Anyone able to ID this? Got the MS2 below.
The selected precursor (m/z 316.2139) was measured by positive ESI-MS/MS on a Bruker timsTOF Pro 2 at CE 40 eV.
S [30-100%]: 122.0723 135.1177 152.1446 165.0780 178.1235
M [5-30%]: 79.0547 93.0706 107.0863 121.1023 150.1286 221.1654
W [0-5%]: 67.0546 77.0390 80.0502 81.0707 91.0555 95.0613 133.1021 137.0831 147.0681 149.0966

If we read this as [M+H]+, the neutral should be 316.2139 - 1.0073 = 315.2066 Da.
Entry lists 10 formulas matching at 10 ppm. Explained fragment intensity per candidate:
C14H26FN5O2 -1.4 ppm, 79%
C17H25N5O +2.3 ppm, 99%
C15H30N3O2P -3.0 ppm, 74%
C17H33NS2 +3.7 ppm, 68%
C14H29N5OS -8.4 ppm, 79%
The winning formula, C17H25N5O, shows a +2.3 ppm deviation and RDBE 8.
Key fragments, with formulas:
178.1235 C11H16NO+, loss of C6H10N4
165.0780 C7H9N4O+, loss of C10H17N
152.1446 C10H18N+, loss of C7H8N4O
135.1177 C10H15+, loss of C7H11N5O
122.0723 C6H8N3+, loss of C11H18N2O
Fragment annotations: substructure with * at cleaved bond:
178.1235 *C(=O)N1CC2CC3CC(C2)CC1C3
165.0780 *C(=O)NCCNc1ncccn1
152.1446 *N1CC2CC3CC(C2)CC1C3
135.1177 *CC1CC2CC(*)CC(C1)C2
Name: N-{2-[(pyrimidin-2-yl)amino]ethyl}-4-azatricyclo[4.3.1.1,3,8]undecane-4-carboxamide; Formula: C17H25N5O; SMILES: O=C(NCCNc1ncccn1)N1CC2CC3CC(C2)CC1C3
